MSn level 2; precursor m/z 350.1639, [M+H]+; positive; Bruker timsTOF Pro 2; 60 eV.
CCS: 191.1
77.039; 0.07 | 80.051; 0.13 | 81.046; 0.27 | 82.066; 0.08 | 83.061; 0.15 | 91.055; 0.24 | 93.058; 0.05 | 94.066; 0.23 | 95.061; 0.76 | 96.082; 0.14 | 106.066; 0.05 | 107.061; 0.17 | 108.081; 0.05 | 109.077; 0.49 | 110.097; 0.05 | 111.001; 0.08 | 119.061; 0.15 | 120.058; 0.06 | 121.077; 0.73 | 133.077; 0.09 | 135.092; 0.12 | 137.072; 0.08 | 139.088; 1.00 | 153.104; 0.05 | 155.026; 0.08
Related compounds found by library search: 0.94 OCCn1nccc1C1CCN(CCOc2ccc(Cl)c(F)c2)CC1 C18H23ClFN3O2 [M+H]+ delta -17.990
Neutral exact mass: 349.1557
Formula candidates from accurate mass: C11H23F4N5OS (+1.9 ppm), C18H24ClN3O2 (+2.6 ppm), C15H24FNO7 (+8.4 ppm); 52 CHNOPSFCl formulas within 10 ppm
Deduce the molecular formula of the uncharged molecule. C18H24ClN3O2
Q: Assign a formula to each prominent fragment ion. 139.088 C7H11N2O+; 119.061 C7H7N2+; 109.077 C6H9N2+; 107.061 C6H7N2+; 95.061 C5H7N2+; 94.066 C6H8N+; 91.055 C7H7+; 81.046 C4H5N2+
functional_groups: alcohol; tertiary amine; benzene ring; piperidine; pyrazole; aryl chloride
Identify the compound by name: 2-(5-{1-[2-(4-chlorophenoxy)ethyl]piperidin-4-yl}-1H-pyrazol-1-yl)ethan-1-ol
Output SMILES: OCCn1nccc1C1CCN(CCOc2ccc(Cl)cc2)CC1
